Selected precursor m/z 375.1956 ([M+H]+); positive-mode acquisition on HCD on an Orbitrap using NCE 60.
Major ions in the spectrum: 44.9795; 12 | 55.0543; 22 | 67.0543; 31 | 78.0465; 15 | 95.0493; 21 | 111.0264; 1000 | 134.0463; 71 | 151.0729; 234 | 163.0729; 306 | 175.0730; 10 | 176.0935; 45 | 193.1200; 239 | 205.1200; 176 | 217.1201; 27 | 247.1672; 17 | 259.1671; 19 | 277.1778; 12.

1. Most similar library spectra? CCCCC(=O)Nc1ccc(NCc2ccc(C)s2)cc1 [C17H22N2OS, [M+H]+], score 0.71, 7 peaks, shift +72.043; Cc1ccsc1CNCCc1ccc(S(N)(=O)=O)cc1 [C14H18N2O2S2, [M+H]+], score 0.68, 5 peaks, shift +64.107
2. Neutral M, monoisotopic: 374.1889
3. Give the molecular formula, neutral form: C18H26N6OS
4. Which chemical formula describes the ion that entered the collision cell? C18H27N6OS+
5. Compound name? GV-58
6. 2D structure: CCCn1cnc2c(NCc3ccc(C)s3)nc(NC(CC)CO)nc21
